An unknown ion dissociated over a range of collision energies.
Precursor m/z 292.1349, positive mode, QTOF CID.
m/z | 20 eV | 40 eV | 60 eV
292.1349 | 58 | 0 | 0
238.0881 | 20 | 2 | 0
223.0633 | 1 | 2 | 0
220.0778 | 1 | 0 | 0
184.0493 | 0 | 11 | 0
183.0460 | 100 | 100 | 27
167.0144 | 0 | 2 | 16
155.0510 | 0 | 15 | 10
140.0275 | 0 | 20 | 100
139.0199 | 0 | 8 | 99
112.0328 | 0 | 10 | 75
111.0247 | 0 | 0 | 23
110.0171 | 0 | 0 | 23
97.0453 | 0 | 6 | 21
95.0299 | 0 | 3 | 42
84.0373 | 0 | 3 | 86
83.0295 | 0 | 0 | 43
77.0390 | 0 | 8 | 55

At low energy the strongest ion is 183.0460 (C9H8FO3+), but at high energy 140.0275 (C7H5FO2+) outgrows it.
Ion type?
[M+H]+
Which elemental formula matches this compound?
C16H18FNO3
What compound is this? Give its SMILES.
COc1cc(F)c(C(=O)N(CC#C)CC2CC2)cc1OC
